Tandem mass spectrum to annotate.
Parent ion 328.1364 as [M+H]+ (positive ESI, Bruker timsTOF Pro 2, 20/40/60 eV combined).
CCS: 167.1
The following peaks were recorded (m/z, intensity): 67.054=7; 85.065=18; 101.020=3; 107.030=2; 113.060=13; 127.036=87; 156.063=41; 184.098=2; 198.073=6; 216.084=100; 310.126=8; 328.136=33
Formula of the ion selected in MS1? C16H20F2NO4+. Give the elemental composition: C16H19F2NO4. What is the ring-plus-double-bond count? 7. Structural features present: carboxylic acid; amide; benzene ring; aryl fluoride. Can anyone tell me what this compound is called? 3-{N-[(2,3-difluorophenyl)methyl]-1-(oxan-3-yl)formamido}propanoic acid. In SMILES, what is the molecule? O=C(O)CCN(Cc1cccc(F)c1F)C(=O)C1CCCOC1.
